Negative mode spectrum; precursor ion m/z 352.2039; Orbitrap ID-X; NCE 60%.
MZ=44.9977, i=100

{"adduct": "[M+HCOO]-", "formula": "C17H26FN3O", "smiles": "CC1(C)CC(NC(=O)NCc2cccc(F)c2)CC(C)(C)N1"}
